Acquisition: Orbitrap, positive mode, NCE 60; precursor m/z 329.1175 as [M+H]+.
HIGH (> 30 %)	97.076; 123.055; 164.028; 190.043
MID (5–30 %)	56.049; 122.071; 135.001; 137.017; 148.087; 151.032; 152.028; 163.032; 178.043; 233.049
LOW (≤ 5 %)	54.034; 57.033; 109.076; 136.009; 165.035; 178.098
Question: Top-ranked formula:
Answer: C15H16N6OS
Question: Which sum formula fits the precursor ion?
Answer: C15H17N6OS+
Question: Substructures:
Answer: amide; thiophene; pyrazole; pyrimidine
Question: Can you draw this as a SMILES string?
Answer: Cc1cc(C(=O)NC2CN(c3ncnc4ccsc34)C2)n(C)n1
